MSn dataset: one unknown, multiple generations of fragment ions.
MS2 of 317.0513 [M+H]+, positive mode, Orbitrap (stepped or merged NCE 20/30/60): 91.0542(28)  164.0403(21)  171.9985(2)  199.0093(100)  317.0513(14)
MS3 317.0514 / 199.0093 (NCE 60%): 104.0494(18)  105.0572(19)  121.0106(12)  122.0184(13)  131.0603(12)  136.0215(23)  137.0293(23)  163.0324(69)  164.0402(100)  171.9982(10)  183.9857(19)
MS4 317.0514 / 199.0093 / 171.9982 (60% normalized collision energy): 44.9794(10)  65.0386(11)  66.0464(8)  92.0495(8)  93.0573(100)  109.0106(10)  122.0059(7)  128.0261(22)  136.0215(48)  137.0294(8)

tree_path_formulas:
C16H14ClN2OS+, minus C8H6O gives C8H8ClN2S+, minus CHN gives C7H7ClNS+
Formula: C16H13ClN2OS
Smiles: Cc1cc2sc(NC(=O)Cc3ccccc3)nc2cc1Cl
